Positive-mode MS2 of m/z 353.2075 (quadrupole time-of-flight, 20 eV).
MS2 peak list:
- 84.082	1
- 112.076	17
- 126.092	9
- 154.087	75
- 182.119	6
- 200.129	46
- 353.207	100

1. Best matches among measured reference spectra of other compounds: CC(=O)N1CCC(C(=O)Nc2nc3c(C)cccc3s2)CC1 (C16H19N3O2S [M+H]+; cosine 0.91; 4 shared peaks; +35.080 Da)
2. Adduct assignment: [M+H]+
3. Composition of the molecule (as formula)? C18H28N2O5
4. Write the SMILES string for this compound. COC(=O)C1CC2C(CCC(C)N2C(=O)C2CCCN(C(C)=O)C2)O1
